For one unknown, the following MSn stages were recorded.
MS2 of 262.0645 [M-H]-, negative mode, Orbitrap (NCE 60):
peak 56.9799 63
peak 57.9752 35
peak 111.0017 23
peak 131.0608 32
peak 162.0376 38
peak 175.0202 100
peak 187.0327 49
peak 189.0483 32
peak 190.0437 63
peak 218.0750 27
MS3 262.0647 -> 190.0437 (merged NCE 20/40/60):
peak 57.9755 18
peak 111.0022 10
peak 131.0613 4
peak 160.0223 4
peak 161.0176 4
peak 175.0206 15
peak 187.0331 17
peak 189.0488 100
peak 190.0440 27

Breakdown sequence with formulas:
C12H12N3O2S- -(C3H4O2)-> C9H8N3S-
- What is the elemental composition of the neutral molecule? C12H13N3O2S
- Structure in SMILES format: c12ncnc(NCC(=O)O)c1c1c(s2)CCCC1
